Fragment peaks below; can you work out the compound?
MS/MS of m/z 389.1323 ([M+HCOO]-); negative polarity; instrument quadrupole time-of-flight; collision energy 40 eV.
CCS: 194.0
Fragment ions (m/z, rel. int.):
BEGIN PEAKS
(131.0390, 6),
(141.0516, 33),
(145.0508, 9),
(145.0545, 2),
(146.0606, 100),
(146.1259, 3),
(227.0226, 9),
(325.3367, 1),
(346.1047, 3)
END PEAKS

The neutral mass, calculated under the [M+HCOO]- assumption, is 389.1323 - 44.9982 = 344.1341 Da.
72 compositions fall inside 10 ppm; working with C19H18F2N2O2 (+1.3 ppm; RDBE 11).
What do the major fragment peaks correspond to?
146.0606 C9H8NO-, loss of C11H11F2NO3
141.0516 C8H7F2-, loss of C12H12N2O4
Pretty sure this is N(CCc1nc2c(C)cccc2o1)C(=O)Cc1cccc(C(F)F)c1 - formula checks out as C19H18F2N2O2.
